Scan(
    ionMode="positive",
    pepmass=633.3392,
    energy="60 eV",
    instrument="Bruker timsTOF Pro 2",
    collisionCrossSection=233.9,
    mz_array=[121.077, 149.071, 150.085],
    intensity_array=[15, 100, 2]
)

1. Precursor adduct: [2M+H]+
2. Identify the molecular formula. C15H20N6O2
3. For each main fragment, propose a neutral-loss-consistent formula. 149.071 C8H9N2O+; 121.077 C7H9N2+
4. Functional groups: amide, piperidine, pyrazole
5. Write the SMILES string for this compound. Cn1cc(C(=O)N2CCCC(c3nc(=O)[nH][nH]3)C2)c(C2CC2)n1
6. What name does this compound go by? 5-[1-(3-cyclopropyl-1-methyl-1H-pyrazole-4-carbonyl)piperidin-3-yl]-2,3-dihydro-1H-1,2,4-triazol-3-one
